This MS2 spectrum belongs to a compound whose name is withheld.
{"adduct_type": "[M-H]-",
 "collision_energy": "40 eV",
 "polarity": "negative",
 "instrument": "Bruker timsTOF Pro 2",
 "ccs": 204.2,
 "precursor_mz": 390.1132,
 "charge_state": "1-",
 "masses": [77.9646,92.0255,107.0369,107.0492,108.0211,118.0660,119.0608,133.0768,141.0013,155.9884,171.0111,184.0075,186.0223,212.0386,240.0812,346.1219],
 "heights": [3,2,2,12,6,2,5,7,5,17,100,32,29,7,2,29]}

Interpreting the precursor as [M-H]- gives M = 390.1132 + 1.0073, i.e. 391.1205 Da.
Mass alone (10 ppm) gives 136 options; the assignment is C18H21N3O5S, error +0.7 ppm, RDBE 10.
Top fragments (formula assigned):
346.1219 C17H20N3O3S-, loss of carbon dioxide (CO2)
186.0223 C7H8NO3S-, loss of C11H12N2O2
184.0075 C7H6NO3S-, loss of C11H14N2O2
171.0111 C7H7O3S-, loss of C11H13N3O2
107.0492 C7H7O-, loss of C11H13N3O4S
Identified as COc1ccc(S(=O)(=O)N2CCN(Cc3ncccc3C(=O)O)CC2)cc1 (molecular formula C18H21N3O5S).
